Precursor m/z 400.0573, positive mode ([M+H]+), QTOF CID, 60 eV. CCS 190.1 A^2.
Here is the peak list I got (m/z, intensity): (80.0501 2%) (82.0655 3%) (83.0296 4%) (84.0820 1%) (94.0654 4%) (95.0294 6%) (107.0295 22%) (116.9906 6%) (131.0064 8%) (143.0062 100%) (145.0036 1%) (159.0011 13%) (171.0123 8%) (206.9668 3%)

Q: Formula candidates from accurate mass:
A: C13H19ClFN3O4S2 (+2.7 ppm), C20H18NO2PS2 (-4.1 ppm), C11H15F2N5O5S2 (+4.4 ppm); 214 CHNOPSFCl formulas within 10 ppm
Q: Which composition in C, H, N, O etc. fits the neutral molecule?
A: C13H19ClFN3O4S2
Q: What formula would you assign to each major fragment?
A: 143.0062 C7H5ClF+, 131.0064 C6H5ClF+, 107.0295 C7H4F+, 95.0294 C6H4F+, 94.0654 C6H8N+
Q: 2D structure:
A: Cc1cc(S(=O)(=O)N2CCCC(CNS(N)(=O)=O)C2)c(Cl)cc1F
